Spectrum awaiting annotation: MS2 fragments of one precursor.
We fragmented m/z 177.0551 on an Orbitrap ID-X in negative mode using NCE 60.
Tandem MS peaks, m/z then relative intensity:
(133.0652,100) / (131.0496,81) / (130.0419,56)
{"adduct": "[M-H]-", "precursor_ion": "C10H9O3-", "fragments": "133.0652 C9H9O-, 131.0496 C9H7O-, 130.0419 C9H6O-", "formula": "C10H10O3", "groups": "carboxylic acid; benzene ring", "smiles": "Cc1cccc2c1CC(C(=O)O)O2"}
